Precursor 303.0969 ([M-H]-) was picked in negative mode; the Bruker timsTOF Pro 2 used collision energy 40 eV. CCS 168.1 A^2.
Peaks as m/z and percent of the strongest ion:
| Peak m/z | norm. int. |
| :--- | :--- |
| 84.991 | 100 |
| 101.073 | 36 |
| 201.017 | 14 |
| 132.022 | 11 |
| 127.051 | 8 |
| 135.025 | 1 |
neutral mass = 304.1035
fragments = 201.017 C9H4F3O2-, 132.022 C8H4O2-, 127.051 C5H7N2O2-, 101.073 C4H9N2O-, 84.991 CF3O-
formula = C13H15F3N2O3
rdbe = 6
groups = amide; benzene ring; trifluoromethyl
name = 2-methyl-2-{2-[4-(trifluoromethoxy)phenyl]acetamido}propanamide
smiles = CC(C)(NC(=O)Cc1ccc(OC(F)(F)F)cc1)C(N)=O
